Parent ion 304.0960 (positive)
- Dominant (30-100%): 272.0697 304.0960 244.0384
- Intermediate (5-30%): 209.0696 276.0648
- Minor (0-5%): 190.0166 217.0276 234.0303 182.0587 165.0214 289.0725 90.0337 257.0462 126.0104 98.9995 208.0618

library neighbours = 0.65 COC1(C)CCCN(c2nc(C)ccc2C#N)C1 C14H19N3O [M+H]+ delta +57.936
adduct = [M+H]+
formula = C14H14ClN5O
neutral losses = CH3 (a methyl radical) to 289.0725; C2H4 (ethylene) to 276.0648; CH4O (methanol) to 272.0697
smiles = c1(Cl)ccc(OC)c(Nc2ncnc3c2ncn3CC)c1
instrument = Orbitrap ID-X, MSn scans merged into one pseudo-MS2
collision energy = NCE 20/40/45/60 merged
